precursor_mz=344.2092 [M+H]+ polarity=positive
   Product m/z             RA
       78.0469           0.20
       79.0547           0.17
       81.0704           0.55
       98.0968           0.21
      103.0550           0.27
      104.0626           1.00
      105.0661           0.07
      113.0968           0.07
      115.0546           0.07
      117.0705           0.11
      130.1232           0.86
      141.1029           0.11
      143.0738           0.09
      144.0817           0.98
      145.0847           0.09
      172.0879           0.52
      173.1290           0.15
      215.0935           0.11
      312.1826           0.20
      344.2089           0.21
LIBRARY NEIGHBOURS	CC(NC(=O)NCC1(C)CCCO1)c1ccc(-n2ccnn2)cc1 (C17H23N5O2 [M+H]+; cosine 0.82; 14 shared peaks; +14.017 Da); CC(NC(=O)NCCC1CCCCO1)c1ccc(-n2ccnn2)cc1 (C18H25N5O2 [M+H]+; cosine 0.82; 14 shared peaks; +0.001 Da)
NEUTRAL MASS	343.2008
CANDIDATE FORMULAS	C13H28F3N5S (+0.5 ppm), C16H30N3O3P (-1.6 ppm), C18H25N5O2 (+3.2 ppm), C15H31F2NO3S (+7.7 ppm), C11H30FN7S2 (+9.1 ppm); 27 CHNOPSFCl formulas within 10 ppm
FORMULA	C18H25N5O2
PRECURSOR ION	C18H26N5O2+
SMILES	COCC1(CNC(=O)NC(C)c2ccc(-n3ccnn3)cc2)CCC1
INSTRUMENT	Bruker timsTOF Pro 2
COLLISION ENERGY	stepped 20/40/60 eV
CCS	183.6
